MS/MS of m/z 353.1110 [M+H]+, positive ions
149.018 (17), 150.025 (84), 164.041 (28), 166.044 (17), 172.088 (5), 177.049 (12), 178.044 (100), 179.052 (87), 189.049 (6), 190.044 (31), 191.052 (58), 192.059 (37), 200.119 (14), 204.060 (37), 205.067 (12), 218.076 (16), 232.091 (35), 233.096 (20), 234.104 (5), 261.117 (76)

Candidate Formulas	C9H17ClF4N6O2 (-0.1 ppm), C15H20N4O2S2 (+2.7 ppm), C12H24ClF3N2S2 (+4.5 ppm), C23H13FN2O (+7.2 ppm); 105 CHNOPSFCl formulas within 10 ppm
Formula	C15H20N4O2S2
Name	2-(1-{5-methylthieno[2,3-d]pyrimidin-4-yl}piperidin-4-yl)-1lambda6,2-thiazolidine-1,1-dione
Smiles	Cc1csc2ncnc(N3CCC(N4CCCS4(=O)=O)CC3)c12
Instrument	Bruker timsTOF Pro 2
Collision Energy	60 eV
Ccs	177.0
